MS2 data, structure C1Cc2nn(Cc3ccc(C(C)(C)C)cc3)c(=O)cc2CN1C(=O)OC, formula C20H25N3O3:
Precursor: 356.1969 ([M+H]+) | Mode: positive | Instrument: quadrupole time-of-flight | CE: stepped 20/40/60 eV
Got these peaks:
147.1173 1.00 (C11H15+)
132.0938 0.28 (C10H12+)
356.1977 0.24 (C20H26N3O3+)
117.0704 0.23 (C9H9+)
119.0859 0.16 (C9H11+)
105.0702 0.12
91.0544 0.05 (C7H7+)
107.0859 0.02
CCS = 194.3
